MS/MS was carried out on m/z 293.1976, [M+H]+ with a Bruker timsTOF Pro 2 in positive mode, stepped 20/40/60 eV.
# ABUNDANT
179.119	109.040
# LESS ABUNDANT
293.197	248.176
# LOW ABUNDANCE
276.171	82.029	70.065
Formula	C15H24N4O2
Smiles	Cc1c(C(=O)N2CCCC2C(N)=O)cnn1CCC(C)C
